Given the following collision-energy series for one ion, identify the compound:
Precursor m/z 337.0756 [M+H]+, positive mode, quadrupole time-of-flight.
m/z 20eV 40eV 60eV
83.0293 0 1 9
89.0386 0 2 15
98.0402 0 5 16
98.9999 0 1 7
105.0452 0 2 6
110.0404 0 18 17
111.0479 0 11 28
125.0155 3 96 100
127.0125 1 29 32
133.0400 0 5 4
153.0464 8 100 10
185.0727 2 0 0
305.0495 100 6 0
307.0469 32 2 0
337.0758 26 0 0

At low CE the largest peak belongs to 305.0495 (C15H11ClFN2O2+); by high CE, 125.0155 (C7H6Cl+) is largest.
FRAGMENTS	305.0495 C15H11ClFN2O2+, 125.0155 C7H6Cl+, 111.0479 C6H6FN+, 110.0404 C6H5FN+, 89.0386 C7H5+
FORMULA	C16H14ClFN2O3
SMILES	COC(=O)Nc1cc(NC(=O)Cc2ccc(Cl)cc2)ccc1F
NAME	methyl N-{5-[2-(4-chlorophenyl)acetamido]-2-fluorophenyl}carbamate
